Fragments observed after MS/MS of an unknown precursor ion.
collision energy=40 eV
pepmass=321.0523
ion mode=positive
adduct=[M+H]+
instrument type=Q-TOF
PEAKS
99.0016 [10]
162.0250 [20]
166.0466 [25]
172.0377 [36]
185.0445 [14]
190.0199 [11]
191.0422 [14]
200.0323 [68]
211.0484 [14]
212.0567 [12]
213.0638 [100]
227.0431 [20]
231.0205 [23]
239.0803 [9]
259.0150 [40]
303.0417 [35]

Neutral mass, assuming [M+H]+: 321.0523 - 1.0073 = 320.0450 Da.
94 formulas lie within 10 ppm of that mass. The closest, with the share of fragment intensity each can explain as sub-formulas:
C13H15F2O3PS +0.8 ppm, 100%
C15H13FN2OS2 -1.0 ppm, 100%
C12H11F3N2O3S +2.4 ppm, 100%
C9H13ClN6O3S -2.5 ppm, 100%
C10H8N8O3S +3.2 ppm, 100%
Fragments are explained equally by C12H11F3N2O3S and C10H8N8O3S; identified formula C12H11F3N2O3S (+2.4 ppm, RDBE 7).
Main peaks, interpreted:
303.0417 C12H10F3N2O2S+, loss of water (H2O)
259.0150 C10H6F3N2OS+, loss of C2H6O2
213.0638 C10H8F3N2+, loss of C2H4O3S
211.0484 C10H6F3N2+, loss of C2H6O3S
190.0199 C9H6N2OS+, loss of C3H6F3O2
Here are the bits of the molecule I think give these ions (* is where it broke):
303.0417 *CCS(=O)(=O)c1nccn1-c1ccc(C(F)(F)F)cc1
213.0638 *c1nccn1-c1ccc(C(F)(F)F)cc1
211.0484 *c1nccn1-c1ccc(C(F)(F)F)cc1
Solution: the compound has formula C12H11F3N2O3S and SMILES O=S(=O)(CCO)c1nccn1-c1ccc(C(F)(F)F)cc1.
